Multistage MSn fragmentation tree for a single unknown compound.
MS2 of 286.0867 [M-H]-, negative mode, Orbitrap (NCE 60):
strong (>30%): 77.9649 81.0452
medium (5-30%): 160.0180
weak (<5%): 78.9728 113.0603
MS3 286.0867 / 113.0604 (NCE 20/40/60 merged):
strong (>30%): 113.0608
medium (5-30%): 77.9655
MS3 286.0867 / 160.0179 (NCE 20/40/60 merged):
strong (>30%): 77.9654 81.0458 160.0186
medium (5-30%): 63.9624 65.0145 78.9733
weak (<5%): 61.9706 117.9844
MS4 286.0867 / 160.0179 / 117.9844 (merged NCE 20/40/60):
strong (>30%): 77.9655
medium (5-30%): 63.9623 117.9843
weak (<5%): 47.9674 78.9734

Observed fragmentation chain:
C11H16N3O4S-, minus C5H7N3O2S gives C6H9O2-
C11H16N3O4S-, minus C7H10O2 gives C4H6N3O2S-, minus C2H4N gives C2H2N2O2S-
{"formula": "C11H17N3O4S", "smiles": "Cn1cc(S(=O)(=O)NCC2(C(=O)O)CCCC2)cn1"}
